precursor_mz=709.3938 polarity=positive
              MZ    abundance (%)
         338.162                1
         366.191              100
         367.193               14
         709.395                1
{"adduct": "[2M+Na]+", "formula": "C18H25N5O2", "instrument": "Bruker timsTOF Pro 2", "collision_energy": "20/40/60 eV combined", "ccs": "268.5"}
